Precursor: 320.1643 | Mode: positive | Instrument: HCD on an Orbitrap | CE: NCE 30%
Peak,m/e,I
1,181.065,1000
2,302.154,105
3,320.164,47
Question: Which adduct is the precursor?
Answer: [M+H]+
Question: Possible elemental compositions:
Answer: C21H21NO2 (-0.6 ppm), C8H20F3N7O3 (-3.0 ppm), C15H27Cl2N3 (-3.7 ppm); 16 CHNOPSFCl formulas within 5 ppm
Question: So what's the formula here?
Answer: C21H21NO2
Question: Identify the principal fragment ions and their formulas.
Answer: 302.154 C21H20NO+; 181.065 C13H9O+
Question: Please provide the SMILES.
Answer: O=C(c1ccc(-c2ccccc2)cc1)N1CC2CC3CC2C1C3O
